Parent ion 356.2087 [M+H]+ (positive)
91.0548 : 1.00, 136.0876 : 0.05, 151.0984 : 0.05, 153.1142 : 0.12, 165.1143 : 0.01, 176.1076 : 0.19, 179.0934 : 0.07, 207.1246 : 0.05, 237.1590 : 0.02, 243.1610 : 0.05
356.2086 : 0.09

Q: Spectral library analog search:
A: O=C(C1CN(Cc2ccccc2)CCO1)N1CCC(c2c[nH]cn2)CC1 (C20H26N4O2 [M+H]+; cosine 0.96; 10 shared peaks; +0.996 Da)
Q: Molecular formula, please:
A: C19H25N5O2
Q: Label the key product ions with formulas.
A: 207.1246 C10H15N4O+; 179.0934 C8H11N4O+; 176.1076 C11H14NO+; 153.1142 C7H13N4+; 151.0984 C7H11N4+; 136.0876 C7H10N3+; 91.0548 C7H7+
Q: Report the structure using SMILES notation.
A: O=C(C1CN(Cc2ccccc2)CCO1)N1CCC(c2nnc[nH]2)CC1
Q: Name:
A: 4-benzyl-2-[4-(4H-1,2,4-triazol-3-yl)piperidine-1-carbonyl]morpholine
Q: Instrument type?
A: Bruker timsTOF Pro 2
Q: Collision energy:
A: 40 eV
Q: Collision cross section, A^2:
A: 188.6
